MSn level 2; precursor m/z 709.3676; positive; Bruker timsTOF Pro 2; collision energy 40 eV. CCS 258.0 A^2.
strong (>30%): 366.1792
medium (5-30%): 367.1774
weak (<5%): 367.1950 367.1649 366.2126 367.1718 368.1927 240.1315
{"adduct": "[2M+Na]+", "neutral_mass": "343.1896", "formula": "C19H25N3O3", "groups": "amide, lactam, benzene ring, piperidine", "smiles": "C1C(=O)N(C(C)c2ccccc2)CC1C(=O)N1CCCC(C(N)=O)C1", "name": "1-[5-oxo-1-(1-phenylethyl)pyrrolidine-3-carbonyl]piperidine-3-carboxamide"}
